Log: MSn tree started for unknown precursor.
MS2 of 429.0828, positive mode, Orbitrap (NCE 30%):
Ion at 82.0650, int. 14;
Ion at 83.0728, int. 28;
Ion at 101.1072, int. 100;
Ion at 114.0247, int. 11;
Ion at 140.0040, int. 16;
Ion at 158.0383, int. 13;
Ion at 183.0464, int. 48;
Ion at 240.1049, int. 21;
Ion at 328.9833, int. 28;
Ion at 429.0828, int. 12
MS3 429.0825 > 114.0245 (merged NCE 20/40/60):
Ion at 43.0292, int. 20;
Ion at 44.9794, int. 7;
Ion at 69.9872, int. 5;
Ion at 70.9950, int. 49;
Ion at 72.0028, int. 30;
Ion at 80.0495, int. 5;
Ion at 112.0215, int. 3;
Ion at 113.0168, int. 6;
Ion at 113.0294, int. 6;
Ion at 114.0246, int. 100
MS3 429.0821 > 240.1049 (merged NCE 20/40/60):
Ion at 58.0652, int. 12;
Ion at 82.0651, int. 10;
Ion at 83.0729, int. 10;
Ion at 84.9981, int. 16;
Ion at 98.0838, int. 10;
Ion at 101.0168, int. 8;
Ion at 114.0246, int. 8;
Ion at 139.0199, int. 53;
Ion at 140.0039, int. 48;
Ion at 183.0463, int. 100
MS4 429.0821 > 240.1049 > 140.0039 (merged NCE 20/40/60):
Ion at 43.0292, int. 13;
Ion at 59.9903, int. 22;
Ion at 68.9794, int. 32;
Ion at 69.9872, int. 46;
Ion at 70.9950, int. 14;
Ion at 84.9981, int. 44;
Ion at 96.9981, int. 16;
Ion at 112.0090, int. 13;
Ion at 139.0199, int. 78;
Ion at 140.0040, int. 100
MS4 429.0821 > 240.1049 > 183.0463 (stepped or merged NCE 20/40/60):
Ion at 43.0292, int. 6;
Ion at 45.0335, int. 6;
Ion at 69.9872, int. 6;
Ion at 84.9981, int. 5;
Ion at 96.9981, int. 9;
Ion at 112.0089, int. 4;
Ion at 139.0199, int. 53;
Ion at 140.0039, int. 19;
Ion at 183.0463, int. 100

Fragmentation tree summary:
C17H22ClN4O3S2+ -(C13H16ClN2O3S)-> C4H6N2S+
Ionization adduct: [M+H]+. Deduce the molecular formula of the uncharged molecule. C17H21ClN4O3S2. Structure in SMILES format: Cc1c(Cl)cccc1S(=O)(=O)Nc1nc(CC(=O)N2CCN(C)CC2)cs1.
